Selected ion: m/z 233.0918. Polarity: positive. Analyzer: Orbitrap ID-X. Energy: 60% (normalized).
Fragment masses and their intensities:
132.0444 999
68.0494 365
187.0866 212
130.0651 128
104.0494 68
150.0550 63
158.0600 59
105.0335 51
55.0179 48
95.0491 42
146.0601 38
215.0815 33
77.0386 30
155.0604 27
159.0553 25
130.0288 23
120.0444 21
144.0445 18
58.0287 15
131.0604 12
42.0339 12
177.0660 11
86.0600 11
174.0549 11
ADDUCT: [M+H]+
NEUTRAL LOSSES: H2O (water) to 215.0815; CH2O2 (formic acid (or H2O + CO)) to 187.0866
FORMULA: C12H12N2O3
SMILES: Cn1c(CCC(=O)O)nc2ccccc2c1=O
